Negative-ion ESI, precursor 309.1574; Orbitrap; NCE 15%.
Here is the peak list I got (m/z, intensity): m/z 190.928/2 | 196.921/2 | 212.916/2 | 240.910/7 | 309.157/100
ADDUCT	[M+Cl]-
FORMULA	C13H26N2O4
